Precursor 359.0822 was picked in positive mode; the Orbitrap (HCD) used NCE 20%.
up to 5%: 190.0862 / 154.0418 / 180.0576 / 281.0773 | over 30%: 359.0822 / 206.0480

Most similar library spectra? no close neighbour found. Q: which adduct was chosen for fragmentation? [M+H]+. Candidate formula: C18H16Cl2N4. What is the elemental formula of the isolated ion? C18H17Cl2N4+. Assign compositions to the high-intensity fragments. 206.0480 C10H9ClN3+. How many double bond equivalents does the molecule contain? 12. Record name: 2-chloro-3-[4-(4-chlorophenyl)-1-piperazinyl]quinoxaline. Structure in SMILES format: Clc1ccc(N2CCN(c3nc4ccccc4nc3Cl)CC2)cc1.
